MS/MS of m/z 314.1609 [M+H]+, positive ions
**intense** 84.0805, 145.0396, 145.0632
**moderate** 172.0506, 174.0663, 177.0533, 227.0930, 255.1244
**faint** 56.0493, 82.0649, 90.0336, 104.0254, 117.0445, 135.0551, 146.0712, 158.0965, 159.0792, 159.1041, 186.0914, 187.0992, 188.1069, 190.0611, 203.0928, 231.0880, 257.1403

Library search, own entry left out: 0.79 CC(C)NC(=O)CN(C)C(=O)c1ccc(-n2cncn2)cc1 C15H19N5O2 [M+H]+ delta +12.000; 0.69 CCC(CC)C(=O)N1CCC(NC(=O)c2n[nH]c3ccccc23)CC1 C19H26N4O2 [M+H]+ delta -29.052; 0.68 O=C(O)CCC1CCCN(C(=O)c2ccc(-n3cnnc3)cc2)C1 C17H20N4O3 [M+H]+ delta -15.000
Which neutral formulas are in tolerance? C16H27NOS2 (+0.7 ppm), C16H19N5O2 (-0.8 ppm), C15H23NO6 (+3.5 ppm); 13 CHNOPSFCl formulas within 5 ppm
Identify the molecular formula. C16H19N5O2
Give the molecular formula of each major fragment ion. 255.1244 C14H15N4O+; 174.0663 C9H8N3O+; 172.0506 C9H6N3O+; 145.0632 C8H7N3+; 84.0805 C5H10N+
Can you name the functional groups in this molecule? amide, benzene ring, piperidine
Connectivity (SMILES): CNC(=O)C1CCCCN1C(=O)c1ccc(-n2cnnc2)cc1
Instrument: Orbitrap ID-X
CE: 60% (normalized)
